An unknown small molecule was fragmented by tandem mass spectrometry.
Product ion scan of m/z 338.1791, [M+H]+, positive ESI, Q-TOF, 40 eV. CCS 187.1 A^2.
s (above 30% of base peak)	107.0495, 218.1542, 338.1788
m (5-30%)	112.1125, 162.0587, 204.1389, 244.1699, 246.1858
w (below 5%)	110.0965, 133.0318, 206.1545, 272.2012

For [M+H]+ the neutral molecule weighs 338.1791 - 1.0073 = 337.1718.
There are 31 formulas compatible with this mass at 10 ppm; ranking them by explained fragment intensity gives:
C18H27NO3S +2.0 ppm, 100%
C12H28N5O2PS +5.0 ppm, 100%
C11H24FN7O2S +6.5 ppm, 98%
C13H25F2N5OS -8.8 ppm, 97%
C13H22F3N5O2 -2.2 ppm, 94%
Equal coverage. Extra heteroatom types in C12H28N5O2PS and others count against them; C18H27NO3S stands (+2.0 ppm, RDBE 6).
Interpreting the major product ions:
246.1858 C16H24NO+, loss of C2H4O2S
244.1699 C16H22NO+, loss of C2H6O2S
218.1542 C14H20NO+, loss of C4H8O2S
204.1389 C13H18NO+, loss of C5H10O2S
162.0587 C6H12NO2S+, loss of C12H16O
112.1125 C7H14N+, loss of C11H14O3S
107.0495 C7H7O+, loss of C11H21NO2S; hydroxybenzyl
Fragment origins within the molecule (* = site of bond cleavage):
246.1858 *CC(*)CN1CCC(CCc2ccc(O)cc2)CC1
244.1699 *CC(*)CN1CCC(CCc2ccc(O)cc2)CC1
218.1542 *CN1CCC(CCc2ccc(O)cc2)CC1
204.1389 *N1CCC(CCc2ccc(O)cc2)CC1
Output: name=2-({4-[2-(4-hydroxyphenyl)ethyl]piperidin-1-yl}methyl)-1lambda6-thiolane-1,1-dione; formula=C18H27NO3S; smiles=O=S1(=O)CCCC1CN1CCC(CCc2ccc(O)cc2)CC1
